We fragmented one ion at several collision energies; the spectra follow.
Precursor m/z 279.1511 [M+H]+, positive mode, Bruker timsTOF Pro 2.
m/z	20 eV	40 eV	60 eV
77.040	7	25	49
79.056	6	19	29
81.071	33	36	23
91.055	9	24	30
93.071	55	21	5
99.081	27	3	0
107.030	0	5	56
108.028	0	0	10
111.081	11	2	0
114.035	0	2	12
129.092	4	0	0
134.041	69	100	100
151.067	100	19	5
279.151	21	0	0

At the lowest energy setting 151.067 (C8H8FN2+) is the base peak; at the highest, 134.041 (C8H5FN+) is.
Which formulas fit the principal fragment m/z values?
151.067 C8H8FN2+, 134.041 C8H5FN+, 111.081 C7H11O+, 107.030 C7H4F+, 99.081 C6H11O+, 81.071 C6H9+
Best-fit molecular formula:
C15H19FN2O2
Putative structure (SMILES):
C(CO)C1(NCc2ccc(F)c(C#N)c2)CCOCC1
